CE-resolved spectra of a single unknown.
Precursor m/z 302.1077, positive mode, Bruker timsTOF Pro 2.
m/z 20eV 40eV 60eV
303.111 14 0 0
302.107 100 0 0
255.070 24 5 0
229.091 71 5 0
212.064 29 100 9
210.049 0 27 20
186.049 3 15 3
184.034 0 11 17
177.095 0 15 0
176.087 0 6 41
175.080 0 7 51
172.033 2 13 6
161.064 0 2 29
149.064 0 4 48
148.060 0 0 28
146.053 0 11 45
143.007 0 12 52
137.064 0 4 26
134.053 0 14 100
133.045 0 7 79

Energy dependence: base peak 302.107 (C13H18ClFN3O2+) at low CE -> 134.053 (C9H7F+) at high CE.
1. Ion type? [M+H]+
2. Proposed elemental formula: C13H17ClFN3O2
3. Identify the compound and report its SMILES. CONC(=O)NC1CCN(C)C1c1ccc(Cl)c(F)c1
